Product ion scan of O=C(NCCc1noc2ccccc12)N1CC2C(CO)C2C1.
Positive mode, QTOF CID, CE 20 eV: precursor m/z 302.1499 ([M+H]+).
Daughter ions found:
high [above 30% of base peak]: 114.092; 189.066; 302.151
mid [5-30%]: 79.055; 96.081; 97.065; 140.071; 163.087
low [below 5%]: 67.055; 69.071; 134.061; 146.061
